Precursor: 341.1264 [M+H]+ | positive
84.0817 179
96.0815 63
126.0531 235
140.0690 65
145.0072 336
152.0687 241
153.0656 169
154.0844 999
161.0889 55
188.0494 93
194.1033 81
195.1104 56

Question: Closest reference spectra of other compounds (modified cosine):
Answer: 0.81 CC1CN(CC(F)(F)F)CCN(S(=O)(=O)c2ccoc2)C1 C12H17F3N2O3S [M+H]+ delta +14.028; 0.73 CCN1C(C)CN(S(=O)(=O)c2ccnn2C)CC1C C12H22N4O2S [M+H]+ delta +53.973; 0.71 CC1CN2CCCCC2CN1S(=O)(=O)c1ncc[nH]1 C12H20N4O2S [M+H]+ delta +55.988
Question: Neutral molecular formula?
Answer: C12H19F3N4O2S
Question: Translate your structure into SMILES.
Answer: CC1CN(CC(F)(F)F)CCN(S(=O)(=O)c2ccnn2C)C1
Question: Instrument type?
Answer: Bruker timsTOF Pro 2
Question: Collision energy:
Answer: 40 eV
Question: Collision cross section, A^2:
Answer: 165.7
